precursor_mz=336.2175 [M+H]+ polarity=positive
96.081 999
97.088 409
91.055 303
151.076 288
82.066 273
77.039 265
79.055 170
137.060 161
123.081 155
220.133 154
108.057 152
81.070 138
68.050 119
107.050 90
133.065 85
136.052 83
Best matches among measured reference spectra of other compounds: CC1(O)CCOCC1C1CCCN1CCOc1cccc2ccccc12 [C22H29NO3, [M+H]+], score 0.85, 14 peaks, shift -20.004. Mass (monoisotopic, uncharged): 335.2097. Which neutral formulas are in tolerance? C19H29NO4 (+1.7 ppm), C14H30ClN5O2 (+4.2 ppm), C17H34FNS2 (-4.3 ppm), C13H30N5O3P (+4.8 ppm), C16H33NO4S (-8.4 ppm); 17 CHNOPSFCl formulas within 10 ppm. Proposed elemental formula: C19H29NO4. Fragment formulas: 151.076 C9H11O2+; 137.060 C8H9O2+; 97.088 C6H11N+; 96.081 C6H10N+; 91.055 C7H7+; 82.066 C5H8N+; 79.055 C6H7+; 77.039 C6H5+. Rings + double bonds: 6. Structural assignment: C(COc1cccc(OC)c1)N1CCCC1C1COCCC1(C)O. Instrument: Bruker timsTOF Pro 2. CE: 60 eV. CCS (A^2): 180.5.
